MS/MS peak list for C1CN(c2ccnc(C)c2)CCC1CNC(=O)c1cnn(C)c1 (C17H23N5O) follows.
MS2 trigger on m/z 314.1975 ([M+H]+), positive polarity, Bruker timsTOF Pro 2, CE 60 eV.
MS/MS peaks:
189.139	9
175.123	28
161.108	17
159.093	7
147.092	32
135.091	9
133.076	12
132.069	5
121.076	99
120.081	10
109.040	100
108.068	6
107.073	15
94.065	8
93.058	51
92.050	7
